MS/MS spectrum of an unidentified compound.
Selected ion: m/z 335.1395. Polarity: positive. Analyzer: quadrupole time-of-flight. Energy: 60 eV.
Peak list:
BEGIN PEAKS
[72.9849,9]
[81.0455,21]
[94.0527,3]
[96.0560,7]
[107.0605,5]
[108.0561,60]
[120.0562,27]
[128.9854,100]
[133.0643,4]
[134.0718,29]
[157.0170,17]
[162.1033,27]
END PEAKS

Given [M+H]+, one obtains M = 335.1395 - 1.0073 = 334.1322 Da.
Accurate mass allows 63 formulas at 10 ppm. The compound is C15H19ClN6O (+4.0 ppm, 9 rings plus double bonds).
Peak-by-peak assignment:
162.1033 C9H12N3+, loss of C6H8ClN3O
157.0170 C6H6ClN2O+, loss of C9H14N4
134.0718 C7H8N3+, loss of C8H12ClN3O
128.9854 C4H2ClN2O+, loss of C11H18N4
120.0562 C6H6N3+, loss of C9H14ClN3O
108.0561 C5H6N3+, loss of C10H14ClN3O
107.0605 C6H7N2+, loss of C9H13ClN4O
96.0560 C4H6N3+, loss of C11H14ClN3O
81.0455 C4H5N2+, loss of C11H15ClN4O
Confirmed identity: 4-chloro-1-ethyl-N-{[1-(pyridazin-3-yl)pyrrolidin-2-yl]methyl}-1H-pyrazole-5-carboxamide, C15H19ClN6O, CCn1ncc(Cl)c1C(=O)NCC1CCCN1c1cccnn1
